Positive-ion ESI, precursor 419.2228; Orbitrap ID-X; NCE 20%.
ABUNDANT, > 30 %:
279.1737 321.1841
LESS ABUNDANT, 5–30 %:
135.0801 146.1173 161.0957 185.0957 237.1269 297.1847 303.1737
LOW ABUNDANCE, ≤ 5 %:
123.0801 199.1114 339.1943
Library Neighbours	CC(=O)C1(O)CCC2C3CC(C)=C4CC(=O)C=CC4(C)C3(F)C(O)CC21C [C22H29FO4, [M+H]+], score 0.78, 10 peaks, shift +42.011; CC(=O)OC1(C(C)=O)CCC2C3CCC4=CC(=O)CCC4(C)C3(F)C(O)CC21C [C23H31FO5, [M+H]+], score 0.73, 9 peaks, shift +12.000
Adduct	[M+H]+
Candidate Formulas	C24H31FO5 (-0.1 ppm), C14H36Cl2N8S (-1.3 ppm), C25H32F2OS (+3.2 ppm), C14H32F2N6O4S (-4.4 ppm), C19H32ClF5N2 (-4.5 ppm); 51 CHNOPSFCl formulas within 5 ppm
Formula	C24H31FO5
Fragments	321.1841 C22H25O2+, 237.1269 C17H17O+, 135.0801 C9H11O+
Rdbe	9
Class	Pregnane steroids
Smiles	CC(=O)OC1(C(C)=O)CCC2C3CC(C)C4=CC(=O)C=CC4(C)C3(F)C(O)CC21C
Name	Fluorometholone acetate
